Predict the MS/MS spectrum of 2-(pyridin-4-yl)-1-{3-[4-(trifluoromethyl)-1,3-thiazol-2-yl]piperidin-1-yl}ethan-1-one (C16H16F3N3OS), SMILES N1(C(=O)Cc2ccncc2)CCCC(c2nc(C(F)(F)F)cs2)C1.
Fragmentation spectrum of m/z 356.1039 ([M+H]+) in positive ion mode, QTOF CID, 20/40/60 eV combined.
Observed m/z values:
[356.105,20]
[263.047,2]
[237.068,52]
[220.041,11]
[218.026,2]
[208.041,16]
[200.035,4]
[192.010,4]
[165.994,9]
[120.045,100]
[92.050,8]
